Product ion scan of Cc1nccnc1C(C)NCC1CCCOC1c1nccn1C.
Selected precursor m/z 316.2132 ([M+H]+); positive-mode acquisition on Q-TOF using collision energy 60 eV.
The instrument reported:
DOMINANT (30-100%): m/z 121.0764
INTERMEDIATE (5-30%): m/z 83.0606; 93.0451; 95.0607; 96.0681; 106.0529; 107.0608; 111.0555; 120.0681; 123.0903; 133.0761; 149.1079; 167.1184; 179.1181
MINOR (0-5%): m/z 97.0652; 134.0832
Collision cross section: 175.3
